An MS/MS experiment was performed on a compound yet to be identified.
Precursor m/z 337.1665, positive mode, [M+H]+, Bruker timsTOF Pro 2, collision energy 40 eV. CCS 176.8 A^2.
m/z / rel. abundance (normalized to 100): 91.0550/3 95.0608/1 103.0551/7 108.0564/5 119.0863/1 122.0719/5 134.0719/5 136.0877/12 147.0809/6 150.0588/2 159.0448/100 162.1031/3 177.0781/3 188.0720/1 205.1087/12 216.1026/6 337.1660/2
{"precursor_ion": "C19H21N4O2+", "fragments": "216.1026 C13H14NO2+, 205.1087 C10H13N4O+, 159.0448 C10H7O2+, 136.0877 C7H10N3+, 134.0719 C7H8N3+, 122.0719 C6H8N3+, 108.0564 C5H6N3+, 103.0551 C8H7+", "formula": "C19H20N4O2", "name": "1-(7-methyl-1-benzofuran-2-carbonyl)-4-(pyridazin-3-yl)-1,4-diazepane", "smiles": "Cc1cccc2cc(C(=O)N3CCCN(c4cccnn4)CC3)oc12"}
